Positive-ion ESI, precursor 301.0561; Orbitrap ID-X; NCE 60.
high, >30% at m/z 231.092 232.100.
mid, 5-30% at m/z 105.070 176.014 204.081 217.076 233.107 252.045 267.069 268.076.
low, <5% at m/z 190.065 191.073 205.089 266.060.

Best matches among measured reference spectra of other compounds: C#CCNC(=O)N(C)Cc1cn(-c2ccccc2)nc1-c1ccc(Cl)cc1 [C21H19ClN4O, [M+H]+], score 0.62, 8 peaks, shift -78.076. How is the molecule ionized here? [M+H]+. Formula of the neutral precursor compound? C16H13ClN2S. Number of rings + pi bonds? 11. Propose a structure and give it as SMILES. c1(C2=NCC(=S)Nc3ccc(Cl)cc32)ccccc1C.
